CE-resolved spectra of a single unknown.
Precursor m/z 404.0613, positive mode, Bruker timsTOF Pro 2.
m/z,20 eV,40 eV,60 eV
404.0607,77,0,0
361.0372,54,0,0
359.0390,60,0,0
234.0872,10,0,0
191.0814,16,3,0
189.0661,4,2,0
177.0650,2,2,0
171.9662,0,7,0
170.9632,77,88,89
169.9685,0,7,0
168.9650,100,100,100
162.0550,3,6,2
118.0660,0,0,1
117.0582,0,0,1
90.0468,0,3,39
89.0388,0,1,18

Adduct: [M+H]+
Fragments: 359.0390 C17H16BrN2O2+, 191.0814 C10H11N2O2+, 168.9650 C7H6Br+, 90.0468 C7H6+, 89.0388 C7H5+
Formula: C18H18BrN3O3
Smiles: NC(=O)CN(CCn1c(=O)oc2ccccc21)Cc1ccc(Br)cc1
